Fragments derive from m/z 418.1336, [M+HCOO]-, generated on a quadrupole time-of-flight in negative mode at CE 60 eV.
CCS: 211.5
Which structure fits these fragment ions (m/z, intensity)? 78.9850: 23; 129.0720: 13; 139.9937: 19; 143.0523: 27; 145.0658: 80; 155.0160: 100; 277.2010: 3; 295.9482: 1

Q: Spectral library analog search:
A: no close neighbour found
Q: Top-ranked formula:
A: C20H23NO4S
Q: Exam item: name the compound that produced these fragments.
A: 2-hydroxy-N-[(4-methanesulfonylphenyl)methyl]-N-methyl-1,2,3,4-tetrahydronaphthalene-2-carboxamide
Q: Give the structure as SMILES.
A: CN(Cc1ccc(S(C)(=O)=O)cc1)C(=O)C1(O)CCc2ccccc2C1
